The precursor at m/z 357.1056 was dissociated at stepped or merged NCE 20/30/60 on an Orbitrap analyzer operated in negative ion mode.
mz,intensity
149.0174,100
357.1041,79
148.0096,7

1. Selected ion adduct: [M-H]-
2. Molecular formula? C22H18N2OS
3. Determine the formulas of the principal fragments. 149.0174 C7H5N2S-, 148.0096 C7H4N2S-
4. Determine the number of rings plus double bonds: 15
5. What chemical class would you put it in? Benzenoids > Benzene and substituted derivatives > Diphenylmethanes
6. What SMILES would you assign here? O=C(CC(c1ccccc1)c1ccccc1)Nc1nc2ccccc2s1
7. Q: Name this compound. IGS-1.76
